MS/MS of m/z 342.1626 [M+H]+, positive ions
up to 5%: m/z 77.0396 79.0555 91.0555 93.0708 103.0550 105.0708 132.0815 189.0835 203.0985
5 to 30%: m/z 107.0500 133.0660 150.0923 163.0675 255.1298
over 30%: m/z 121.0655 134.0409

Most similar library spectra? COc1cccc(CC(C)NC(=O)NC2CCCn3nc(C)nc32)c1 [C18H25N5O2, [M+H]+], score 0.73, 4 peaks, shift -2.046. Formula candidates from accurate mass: C17H25FNO3P (-0.8 ppm), C10H22F2N7O2P (+3.7 ppm), C19H20FN3O2 (+4.0 ppm), C9H18F3N9O2 (+5.2 ppm), C18H28ClNOS (-7.9 ppm); 45 CHNOPSFCl formulas within 10 ppm. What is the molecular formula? C19H20FN3O2. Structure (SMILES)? CC(=O)NCc1ccc(C2CCCN2Cc2ccc(C#N)cc2F)o1. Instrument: Bruker timsTOF Pro 2. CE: 40 eV.
